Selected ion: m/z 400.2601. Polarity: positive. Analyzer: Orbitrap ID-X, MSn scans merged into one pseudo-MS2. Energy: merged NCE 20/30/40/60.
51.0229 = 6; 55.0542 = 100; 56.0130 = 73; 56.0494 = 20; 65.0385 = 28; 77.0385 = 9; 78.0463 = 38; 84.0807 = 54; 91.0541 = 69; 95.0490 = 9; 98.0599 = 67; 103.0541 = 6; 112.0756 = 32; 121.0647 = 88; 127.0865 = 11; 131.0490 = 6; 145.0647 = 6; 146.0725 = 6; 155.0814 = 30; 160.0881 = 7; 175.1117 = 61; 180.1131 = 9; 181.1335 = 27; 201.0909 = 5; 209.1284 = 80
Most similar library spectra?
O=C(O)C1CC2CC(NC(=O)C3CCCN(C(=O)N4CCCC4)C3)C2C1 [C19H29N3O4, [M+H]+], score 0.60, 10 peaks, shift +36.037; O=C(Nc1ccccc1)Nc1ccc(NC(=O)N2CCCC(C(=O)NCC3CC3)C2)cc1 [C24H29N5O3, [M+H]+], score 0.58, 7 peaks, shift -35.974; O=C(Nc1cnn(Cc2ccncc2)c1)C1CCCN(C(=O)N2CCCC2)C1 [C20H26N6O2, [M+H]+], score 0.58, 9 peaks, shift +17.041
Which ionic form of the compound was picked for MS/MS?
[M+H]+
exact_mass_neutral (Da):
399.2522
Possible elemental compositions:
C20H34FN3O4 (-1.3 ppm), C23H33N3O3 (+1.6 ppm), C15H38ClN7OS (-4.7 ppm); 24 CHNOPSFCl formulas within 5 ppm
Candidate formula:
C23H33N3O3
Which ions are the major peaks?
209.1284 C11H17N2O2+, 121.0647 C8H9O+, 91.0541 C7H7+, 56.0130 C2H2NO+, 55.0542 C4H7+
What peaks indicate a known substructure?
91.0541 = benzyl/tropylium; 84.0807 = tetrahydropyridinium (piperidine type)
Groups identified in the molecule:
amide, methoxy, urea, benzene ring, piperidine, pyrrolidine
Write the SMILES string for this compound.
O(C)c1cccc(CC(NC(=O)C2CCCN(C(=O)N3CCCC3)C2)C2CC2)c1
